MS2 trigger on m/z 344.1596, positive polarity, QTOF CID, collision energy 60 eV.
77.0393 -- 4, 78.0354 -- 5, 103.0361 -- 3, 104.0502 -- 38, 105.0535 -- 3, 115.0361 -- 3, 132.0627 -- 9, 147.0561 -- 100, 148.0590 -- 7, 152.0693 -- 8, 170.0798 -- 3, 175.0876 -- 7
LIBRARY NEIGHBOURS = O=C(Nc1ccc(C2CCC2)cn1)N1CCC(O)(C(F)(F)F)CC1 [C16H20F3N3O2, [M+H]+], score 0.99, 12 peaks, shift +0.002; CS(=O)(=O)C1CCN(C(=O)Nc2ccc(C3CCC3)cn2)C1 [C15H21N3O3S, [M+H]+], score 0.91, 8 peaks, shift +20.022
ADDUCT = [M+NH4]+
FORMULA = C18H18N2O4
DIAGNOSTIC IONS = 77.0393 = phenyl
GROUPS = amide, lactam, methoxy, benzene ring
SMILES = COc1ccccc1CCNC(=O)c1ccc2c(c1)OCC(=O)N2
